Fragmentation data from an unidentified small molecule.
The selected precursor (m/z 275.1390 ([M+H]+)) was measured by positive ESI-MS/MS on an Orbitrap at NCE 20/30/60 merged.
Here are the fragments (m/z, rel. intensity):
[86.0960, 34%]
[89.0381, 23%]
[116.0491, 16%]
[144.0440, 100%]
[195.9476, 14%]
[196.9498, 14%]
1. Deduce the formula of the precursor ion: C15H19N2O3+
2. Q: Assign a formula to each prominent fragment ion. 144.0440 C9H6NO+, 116.0491 C8H6N+, 86.0960 C5H12N+
3. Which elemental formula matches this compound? C15H18N2O3
4. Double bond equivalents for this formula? 8
5. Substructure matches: carboxylic acid; amide; benzene ring; indole
6. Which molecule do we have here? N-(1H-indol-2-ylcarbonyl)norleucine
7. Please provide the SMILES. O=C(NC(CCCC)C(=O)O)c1cc2ccccc2[nH]1
